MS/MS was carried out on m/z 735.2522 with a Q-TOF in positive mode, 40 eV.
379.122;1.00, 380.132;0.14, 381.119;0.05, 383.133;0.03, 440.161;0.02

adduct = [2M+Na]+
formula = C18H20N4O2S
